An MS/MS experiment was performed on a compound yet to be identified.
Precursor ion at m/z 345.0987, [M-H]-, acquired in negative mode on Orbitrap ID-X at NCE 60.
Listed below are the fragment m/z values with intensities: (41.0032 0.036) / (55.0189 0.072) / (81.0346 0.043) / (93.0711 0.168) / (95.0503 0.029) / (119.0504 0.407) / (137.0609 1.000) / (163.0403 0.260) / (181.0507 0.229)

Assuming [M-H]-, subtracting the adduct gives 345.0987 + 1.0073 = 346.1060 Da for the neutral.
Got 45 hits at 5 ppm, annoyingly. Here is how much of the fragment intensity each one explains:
C11H18N6O5S +0.1 ppm, 100%
C15H19FO8 -1.2 ppm, 100%
C18H18O7 +2.1 ppm, 100%
C16H20F2O4S +2.7 ppm, 100%
Candidate C18H18O7 preferred (+2.1 ppm, RDBE 10); candidates such as C15H19FO8 achieve the same coverage only with more heteroatom kinds.
MS2 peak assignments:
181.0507 C9H9O4-, loss of C9H8O3
163.0403 C9H7O3-, loss of C9H10O4
137.0609 C8H9O2-, loss of C10H8O5
119.0504 C8H7O-, loss of C10H10O6
93.0711 C7H9-, loss of C11H8O7
The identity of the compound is Cc1cc(C(=O)Oc2c(C)cc(C(=O)O)c(O)c2C)c(O)c(C)c1O, formula C18H18O7.
